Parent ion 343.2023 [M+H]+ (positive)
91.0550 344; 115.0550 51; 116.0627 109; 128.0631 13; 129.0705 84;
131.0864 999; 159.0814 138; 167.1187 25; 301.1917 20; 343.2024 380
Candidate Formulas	C17H27FN2O4 (-1.4 ppm), C20H26N2O3 (+2.0 ppm), C10H27FN8O2S (-3.4 ppm), C13H23FN8O2 (+6.5 ppm), C17H27F5O (-9.3 ppm); 40 CHNOPSFCl formulas within 10 ppm
Formula	C20H26N2O3
Precursor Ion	C20H27N2O3+
Smiles	O=C(N1CCC2OCCN(C(C)=O)C2C1)C1(c2ccccc2C)CC1
Instrument	Bruker timsTOF Pro 2
Collision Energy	stepped 20/40/60 eV
Ccs	176.2
